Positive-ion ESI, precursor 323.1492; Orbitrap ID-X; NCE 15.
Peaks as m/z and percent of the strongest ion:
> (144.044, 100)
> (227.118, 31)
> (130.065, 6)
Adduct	[M+H]+
Formula	C18H18N4O2
Smiles	O=C(c1ccc2[nH]ccc2c1)N1CCC(Oc2cccnn2)CC1
